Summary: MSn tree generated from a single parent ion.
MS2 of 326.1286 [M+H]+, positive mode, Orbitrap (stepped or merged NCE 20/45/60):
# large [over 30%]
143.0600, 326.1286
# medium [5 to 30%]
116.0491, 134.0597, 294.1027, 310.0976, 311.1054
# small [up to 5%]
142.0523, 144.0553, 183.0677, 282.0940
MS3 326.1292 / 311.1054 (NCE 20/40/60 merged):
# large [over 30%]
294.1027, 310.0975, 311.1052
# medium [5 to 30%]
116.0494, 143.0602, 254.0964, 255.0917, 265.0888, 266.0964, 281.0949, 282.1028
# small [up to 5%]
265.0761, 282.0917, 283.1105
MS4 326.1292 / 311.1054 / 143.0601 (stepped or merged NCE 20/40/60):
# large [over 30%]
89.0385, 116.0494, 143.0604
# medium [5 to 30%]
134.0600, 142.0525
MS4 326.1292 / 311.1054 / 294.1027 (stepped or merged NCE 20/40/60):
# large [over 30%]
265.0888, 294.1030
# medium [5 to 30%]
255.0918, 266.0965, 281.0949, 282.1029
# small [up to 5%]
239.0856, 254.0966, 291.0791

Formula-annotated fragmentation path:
C21H16N3O+, minus CH3 gives C20H13N3O+, minus HO gives C20H12N3+
- Give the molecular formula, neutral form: C21H15N3O
- Compound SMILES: COc1ccc2ccccc2c1-c1nnc2ccc3ccccc3n12
- Compound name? 1-(2-methoxynaphthalen-1-yl)-[1,2,4]triazolo[4,3-a]quinoline
